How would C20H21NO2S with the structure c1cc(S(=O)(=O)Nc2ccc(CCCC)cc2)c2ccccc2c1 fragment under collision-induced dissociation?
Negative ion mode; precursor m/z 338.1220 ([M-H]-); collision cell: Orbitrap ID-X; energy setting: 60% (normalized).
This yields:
41.9981:5 143.0495:41 147.1045:46 148.1123:85 150.0553:16 191.0163:100 231.1042:5 272.1426:12 274.1590:43 338.1203:8
